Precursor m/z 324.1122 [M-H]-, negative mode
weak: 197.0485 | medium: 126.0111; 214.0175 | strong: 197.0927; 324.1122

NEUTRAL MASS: 325.1193
FORMULA: C15H20ClN3O3
SMILES: CC(C(=O)Nc1ccccc1Cl)N1CCC(O)(C(N)=O)CC1
INSTRUMENT: Orbitrap ID-X
COLLISION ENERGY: 20% (normalized)
